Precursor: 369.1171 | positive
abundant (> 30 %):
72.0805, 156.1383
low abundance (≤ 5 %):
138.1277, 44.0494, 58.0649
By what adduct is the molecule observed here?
[M+H]+
What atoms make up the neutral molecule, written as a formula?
C17H25BrN2O2
Single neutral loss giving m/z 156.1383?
C8H8BrNO
Report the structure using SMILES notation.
Cc1cc(NC(=O)C(C)N2CCCC(C(C)O)C2)ccc1Br
Instrument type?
Orbitrap ID-X
Energy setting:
NCE 60
